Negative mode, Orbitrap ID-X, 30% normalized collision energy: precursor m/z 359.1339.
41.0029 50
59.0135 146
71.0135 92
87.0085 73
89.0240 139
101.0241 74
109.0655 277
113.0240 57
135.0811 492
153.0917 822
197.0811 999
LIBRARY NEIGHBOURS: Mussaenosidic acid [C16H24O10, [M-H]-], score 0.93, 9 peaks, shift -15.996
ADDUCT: [M-H]-
NEUTRAL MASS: 360.1420
CANDIDATE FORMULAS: C15H27F3O2S2 (+2.0 ppm), C16H24O9 (-2.4 ppm), C19H27Cl2FO (-3.1 ppm), C14H23F3O7 (+4.4 ppm); 42 CHNOPSFCl formulas within 5 ppm
FORMULA: C16H24O9
NEUTRAL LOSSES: C6H10O5 (an anhydrohexose) to 197.0811
CLASS: Lipids and lipid-like molecules > Prenol lipids > Terpene glycosides
SMILES: CC1CCC2C(C(=O)O)=COC(OC3OC(CO)C(O)C(O)C3O)C12
REPORTED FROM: Argylia radiata, Nepeta cataria, Pedicularis verticillata and others
